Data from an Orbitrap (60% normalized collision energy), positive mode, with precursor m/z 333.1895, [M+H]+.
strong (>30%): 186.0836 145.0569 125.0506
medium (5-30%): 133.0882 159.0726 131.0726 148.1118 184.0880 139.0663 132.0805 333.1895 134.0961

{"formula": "C18H22F2N4", "smiles": "Cc1nc(C(F)F)cc(N2CCN(c3cccc(C)c3C)CC2)n1", "name": "4-(difluoromethyl)-6-[4-(2,3-dimethylphenyl)piperazin-1-yl]-2-methylpyrimidine"}
